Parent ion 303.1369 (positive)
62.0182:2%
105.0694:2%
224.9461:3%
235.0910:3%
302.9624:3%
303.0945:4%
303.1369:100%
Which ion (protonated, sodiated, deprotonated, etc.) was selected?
[M+H]+
Formulas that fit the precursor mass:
C13H22N2O4S (-1.3 ppm), C14H23FN2S2 (+3.2 ppm), C21H18O2 (-3.5 ppm), C13H20ClFN4O (-4.4 ppm); 19 CHNOPSFCl formulas within 5 ppm
What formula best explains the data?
C21H18O2
Compute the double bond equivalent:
13
Can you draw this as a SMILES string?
C12C=CC(C1)C(C(=O)c1ccccc1)C2C(=O)c1ccccc1
Which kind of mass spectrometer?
Orbitrap ID-X
Which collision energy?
20% (normalized)
